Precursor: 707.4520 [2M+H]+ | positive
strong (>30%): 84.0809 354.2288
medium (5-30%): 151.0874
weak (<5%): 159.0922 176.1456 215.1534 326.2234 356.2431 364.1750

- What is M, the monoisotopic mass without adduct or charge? 353.2216
- Provide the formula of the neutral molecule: C20H27N5O
- Please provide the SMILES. CC(C)(C)C1CN(C(=O)c2cn(C3CCCNC3)nn2)c2ccccc21
- What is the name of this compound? 3-tert-butyl-1-[1-(piperidin-3-yl)-1H-1,2,3-triazole-4-carbonyl]-2,3-dihydro-1H-indole
- MS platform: Bruker timsTOF Pro 2
- CE: 40 eV
- CCS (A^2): 267.2
